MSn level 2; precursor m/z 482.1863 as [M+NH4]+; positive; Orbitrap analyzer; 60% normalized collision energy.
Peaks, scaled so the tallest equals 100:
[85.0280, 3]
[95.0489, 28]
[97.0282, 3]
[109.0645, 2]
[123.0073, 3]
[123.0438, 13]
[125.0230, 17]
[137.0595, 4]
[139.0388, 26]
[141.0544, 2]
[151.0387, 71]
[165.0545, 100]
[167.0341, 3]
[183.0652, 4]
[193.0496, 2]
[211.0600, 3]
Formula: C19H28O13
Smiles: COC(=O)C1=COC(OC2OC(CO)C(O)C(O)C2O)C(C(C)OC(C)=O)C1CC(=O)O
Name: Diderroside
